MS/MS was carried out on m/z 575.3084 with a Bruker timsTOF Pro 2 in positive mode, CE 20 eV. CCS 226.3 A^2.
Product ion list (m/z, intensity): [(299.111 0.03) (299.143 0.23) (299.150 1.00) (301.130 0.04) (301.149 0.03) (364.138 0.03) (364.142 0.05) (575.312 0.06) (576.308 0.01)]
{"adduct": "[2M+Na]+", "formula": "C14H20N4O2", "precursor_ion": "C28H40N8NaO4+"}
